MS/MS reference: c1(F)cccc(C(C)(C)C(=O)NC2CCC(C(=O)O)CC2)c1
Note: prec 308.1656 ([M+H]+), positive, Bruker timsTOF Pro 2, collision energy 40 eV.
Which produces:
M/Z I Annotation
182.098 4 C10H13FNO+
137.076 100 C9H10F+
126.092 46 C7H12NO+
109.045 63 C7H6F+
97.045 2 C6H6F+
83.086 3 C6H11+
81.070 20 C6H9+
79.054 4 C6H7+
